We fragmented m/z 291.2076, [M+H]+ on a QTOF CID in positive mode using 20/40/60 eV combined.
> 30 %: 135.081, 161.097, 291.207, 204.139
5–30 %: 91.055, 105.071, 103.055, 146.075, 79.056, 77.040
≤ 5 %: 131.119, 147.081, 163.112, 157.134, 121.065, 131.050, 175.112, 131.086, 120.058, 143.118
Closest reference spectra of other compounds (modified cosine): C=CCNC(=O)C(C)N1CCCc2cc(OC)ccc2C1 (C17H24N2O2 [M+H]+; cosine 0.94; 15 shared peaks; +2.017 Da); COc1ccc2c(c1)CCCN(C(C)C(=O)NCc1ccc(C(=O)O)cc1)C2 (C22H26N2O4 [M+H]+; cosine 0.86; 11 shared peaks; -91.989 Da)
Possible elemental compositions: C10H26N8S (+0.7 ppm), C14H27FN2O3 (-0.9 ppm), C17H26N2O2 (+3.1 ppm), C16H31ClO2 (-3.2 ppm), C12H27ClN6 (+6.0 ppm); 9 CHNOPSFCl formulas within 10 ppm
Which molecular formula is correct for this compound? C17H26N2O2
Signature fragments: 91.055 = benzyl/tropylium, 77.040 = phenyl
Best-matching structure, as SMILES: COc1ccc2c(c1)CCCN(C(C)C(=O)NC(C)C)C2
Identify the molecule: 2-(7-methoxy-2,3,4,5-tetrahydro-1H-2-benzazepin-2-yl)-N-(propan-2-yl)propanamide
